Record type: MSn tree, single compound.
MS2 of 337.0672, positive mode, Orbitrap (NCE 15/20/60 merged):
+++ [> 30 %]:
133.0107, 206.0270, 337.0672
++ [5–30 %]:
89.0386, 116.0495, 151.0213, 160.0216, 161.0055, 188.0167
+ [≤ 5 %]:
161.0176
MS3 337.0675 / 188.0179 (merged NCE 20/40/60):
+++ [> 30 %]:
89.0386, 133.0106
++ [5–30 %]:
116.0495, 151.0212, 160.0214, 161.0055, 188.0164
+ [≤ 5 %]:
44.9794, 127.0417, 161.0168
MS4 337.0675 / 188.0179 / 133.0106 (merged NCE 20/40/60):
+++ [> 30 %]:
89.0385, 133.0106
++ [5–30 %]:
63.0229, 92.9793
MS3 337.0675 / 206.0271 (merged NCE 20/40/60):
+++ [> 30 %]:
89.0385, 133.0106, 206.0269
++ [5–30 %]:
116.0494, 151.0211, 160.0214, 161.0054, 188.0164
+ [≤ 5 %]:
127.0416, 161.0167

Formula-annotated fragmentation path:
C15H17N2O3S2+, minus C5H11NO2S gives C10H6NOS+, minus C2HNO gives C8H5S+
1. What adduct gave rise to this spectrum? [M+H]+
2. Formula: C15H16N2O3S2
3. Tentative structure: CS(=O)(=O)C1CCN(C(=O)c2ncsc2-c2ccccc2)C1
